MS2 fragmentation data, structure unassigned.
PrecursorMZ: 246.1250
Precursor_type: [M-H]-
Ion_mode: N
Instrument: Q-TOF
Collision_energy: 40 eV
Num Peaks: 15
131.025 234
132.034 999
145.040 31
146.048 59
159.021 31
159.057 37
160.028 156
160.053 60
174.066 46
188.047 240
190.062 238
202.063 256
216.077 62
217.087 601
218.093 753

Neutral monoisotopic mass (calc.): 247.1321. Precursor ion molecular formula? C13H16N3O2-. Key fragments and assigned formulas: 218.093 C11H12N3O2-; 217.087 C11H11N3O2-; 132.034 C7H4N2O-. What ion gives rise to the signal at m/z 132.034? C7H4N2O-. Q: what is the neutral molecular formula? C13H17N3O2. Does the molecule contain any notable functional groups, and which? amide, benzene ring, imidazole. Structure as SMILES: c12ccc(C(=O)N(C)CC)cc1nc(OCC)[nH]2.
